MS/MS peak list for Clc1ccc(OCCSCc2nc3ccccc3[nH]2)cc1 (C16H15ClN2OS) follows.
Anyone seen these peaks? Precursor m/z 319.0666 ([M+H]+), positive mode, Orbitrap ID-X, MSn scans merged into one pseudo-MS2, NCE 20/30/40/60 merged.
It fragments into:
strong (>30%): 131.0601 [C8H7N2+] 319.0667 [C16H16ClN2OS+]
medium (5-30%): 51.0229 77.0385 [C6H5+] 95.0490 [C6H7O+] 104.0493
weak (<5%): 105.0446 132.0679 [C8H8N2+] 162.9736 180.9841
